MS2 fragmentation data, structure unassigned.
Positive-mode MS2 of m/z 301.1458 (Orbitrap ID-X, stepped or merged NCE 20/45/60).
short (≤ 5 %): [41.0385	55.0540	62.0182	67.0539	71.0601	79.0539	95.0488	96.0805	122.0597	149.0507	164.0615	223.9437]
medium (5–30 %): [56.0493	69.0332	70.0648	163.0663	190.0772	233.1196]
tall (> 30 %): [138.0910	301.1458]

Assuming [M+H]+, subtracting the adduct gives 301.1458 - 1.0073 = 300.1385 Da for the neutral.
For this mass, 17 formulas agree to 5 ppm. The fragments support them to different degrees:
C9H25N4O3PS +0.1 ppm, 74%
C16H17FN4O -0.4 ppm, 98%
C8H21FN6O3S +1.8 ppm, 71%
C13H18F2N4O2 -4.2 ppm, 65%
Record: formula C16H17FN4O; mass accuracy -0.4 ppm; RDBE 10; chosen by fragment support.
Interpretation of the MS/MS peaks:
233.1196 C12H14FN4+, loss of C4H4O
190.0772 C10H9FN3+, loss of C6H9NO
138.0910 C8H12NO+, loss of C8H6FN3
70.0648 C4H8N+, loss of C12H10FN3O
69.0332 C4H5O+, loss of C12H13FN4
56.0493 C3H6N+, loss of C13H12FN3O
Compound: O=C(C1CC1)N1CCN(c2ncnc3ccc(F)cc23)CC1; Formula: C16H17FN4O
